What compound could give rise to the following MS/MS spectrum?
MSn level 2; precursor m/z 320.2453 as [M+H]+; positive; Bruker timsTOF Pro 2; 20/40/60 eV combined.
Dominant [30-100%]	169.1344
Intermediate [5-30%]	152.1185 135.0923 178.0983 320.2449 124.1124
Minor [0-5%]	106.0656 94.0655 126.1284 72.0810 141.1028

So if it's [M+H]+, the molecule itself is 320.2453 - 1.0073 = 319.2380 Da.
Filtering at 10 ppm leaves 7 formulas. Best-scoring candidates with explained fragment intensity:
C14H30FN5O2 -1.0 ppm, 70%
C17H29N5O +2.5 ppm, 100%
C15H34N3O2P -2.6 ppm, 70%
C17H37NS2 +4.0 ppm, 4%
C14H33N5OS -8.0 ppm, 70%
With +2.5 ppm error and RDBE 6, C17H29N5O fits the fragments better than the alternatives.
Diagnostic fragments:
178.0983 C9H12N3O+, loss of C8H18N2
169.1344 C9H17N2O+, loss of C8H13N3
152.1185 C8H14N3+, loss of C9H16N2O
135.0923 C8H11N2+, loss of C9H19N3O
126.1284 C8H16N+, loss of C9H14N4O
124.1124 C8H14N+, loss of C9H16N4O
106.0656 C7H8N+, loss of C10H22N4O
94.0655 C6H8N+, loss of C11H22N4O
Structural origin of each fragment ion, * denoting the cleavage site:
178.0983 *C(=O)NCc1cccc(N(C)C)n1
169.1344 *C(=O)NCC1CCCN(CC)C1
152.1185 *NCc1cccc(N(C)C)n1
135.0923 *Cc1cccc(N(C)C)n1
Verdict: CCN1CCCC(CNC(=O)NCc2cccc(N(C)C)n2)C1 (formula C17H29N5O).
